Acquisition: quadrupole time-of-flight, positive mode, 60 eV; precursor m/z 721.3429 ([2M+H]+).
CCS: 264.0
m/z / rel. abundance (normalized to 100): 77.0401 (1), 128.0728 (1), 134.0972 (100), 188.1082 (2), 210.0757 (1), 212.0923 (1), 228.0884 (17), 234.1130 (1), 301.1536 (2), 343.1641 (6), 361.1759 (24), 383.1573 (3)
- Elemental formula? C19H24N2O5
- 2D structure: Cc1cccc(N2CC(C(=O)N3CCOC(CC(=O)O)C3)CC2=O)c1C
